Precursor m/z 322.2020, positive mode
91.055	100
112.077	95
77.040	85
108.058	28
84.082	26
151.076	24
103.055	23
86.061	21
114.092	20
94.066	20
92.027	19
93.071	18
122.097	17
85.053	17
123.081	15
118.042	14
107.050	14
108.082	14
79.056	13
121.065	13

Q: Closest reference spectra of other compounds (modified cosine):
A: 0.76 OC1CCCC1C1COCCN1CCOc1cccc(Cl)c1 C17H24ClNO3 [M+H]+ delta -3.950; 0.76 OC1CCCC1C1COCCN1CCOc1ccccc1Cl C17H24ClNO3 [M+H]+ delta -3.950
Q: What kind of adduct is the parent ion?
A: [M+H]+
Q: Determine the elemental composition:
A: C18H27NO4
Q: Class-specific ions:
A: 77.040 = phenyl
Q: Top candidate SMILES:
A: O(CCN1CCOCC1C1CCCC1O)c1cccc(OC)c1
Q: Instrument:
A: Bruker timsTOF Pro 2
Q: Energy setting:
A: 60 eV
Q: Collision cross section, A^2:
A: 177.7
